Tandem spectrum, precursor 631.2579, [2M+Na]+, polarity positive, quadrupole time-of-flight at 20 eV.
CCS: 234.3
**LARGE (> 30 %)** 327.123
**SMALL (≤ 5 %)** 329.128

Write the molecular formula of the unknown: C15H17FN4O2
Annotate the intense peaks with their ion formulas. 327.123 C15H17FN4NaO2+
